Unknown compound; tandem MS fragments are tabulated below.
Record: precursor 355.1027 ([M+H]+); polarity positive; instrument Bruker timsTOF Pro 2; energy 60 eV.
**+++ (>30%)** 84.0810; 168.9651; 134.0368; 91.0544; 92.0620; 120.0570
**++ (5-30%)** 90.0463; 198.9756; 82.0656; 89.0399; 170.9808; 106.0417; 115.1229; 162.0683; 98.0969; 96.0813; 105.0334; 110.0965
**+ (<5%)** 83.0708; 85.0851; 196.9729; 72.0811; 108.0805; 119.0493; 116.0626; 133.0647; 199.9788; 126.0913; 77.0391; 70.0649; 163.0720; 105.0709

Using [M+H]+, the arithmetic 355.1027 - 1.0073 gives 354.0954 Da for M.
The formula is C16H23BrN2O2 (+3.2 ppm, RDBE 6).
Breaking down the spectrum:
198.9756 C8H8BrO+, loss of C8H16N2O
168.9651 C7H6Br+, loss of C9H18N2O2
120.0570 C8H8O+, loss of C8H16BrN2O
92.0620 C7H8+, loss of C9H16BrN2O2
91.0544 C7H7+, loss of C9H17BrN2O2
90.0463 C7H6+, loss of C9H18BrN2O2
89.0399 C7H5+, loss of C9H19BrN2O2
84.0810 C5H10N+, loss of C11H14BrNO2
82.0656 C5H8N+, loss of C11H16BrNO2
Fragmentation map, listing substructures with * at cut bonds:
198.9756 *COc1ccc(C)cc1Br
168.9651 *c1ccc(C)cc1Br
120.0570 *COc1ccc(C)cc1*
92.0620 *c1ccc(C)cc1*
Correct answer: CNCC1CCN(C(=O)CCOc2ccc(C)cc2Br)C1 with formula C16H23BrN2O2
Stereochemistry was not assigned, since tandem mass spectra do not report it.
